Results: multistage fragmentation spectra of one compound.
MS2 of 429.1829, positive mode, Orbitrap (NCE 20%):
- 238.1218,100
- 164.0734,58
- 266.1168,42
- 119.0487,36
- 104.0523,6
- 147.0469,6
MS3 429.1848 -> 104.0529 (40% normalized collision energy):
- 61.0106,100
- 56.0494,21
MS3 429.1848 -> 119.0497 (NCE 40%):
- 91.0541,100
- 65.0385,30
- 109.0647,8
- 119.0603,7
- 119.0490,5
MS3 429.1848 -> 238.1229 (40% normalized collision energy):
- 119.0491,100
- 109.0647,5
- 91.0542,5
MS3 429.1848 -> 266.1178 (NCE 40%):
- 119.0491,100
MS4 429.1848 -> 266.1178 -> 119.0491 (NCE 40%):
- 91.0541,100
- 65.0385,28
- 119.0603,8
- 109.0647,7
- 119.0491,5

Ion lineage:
C23H29N2O4S+ -(C19H19NO4)-> C4H10NS+
C23H29N2O4S+ -(C15H22N2O3S)-> C8H7O+
C23H29N2O4S+ -(C7H13NO3S)-> C16H16NO+
C23H29N2O4S+ -(C6H13NO2S)-> C17H16NO2+ -(C9H9NO)-> C8H7O+
ADDUCT	[M+H]+
FORMULA	C23H28N2O4S
SMILES	COC(=O)C(CCSC)NC(=O)C(Cc1ccccc1)NC(=O)c1ccc(C)cc1
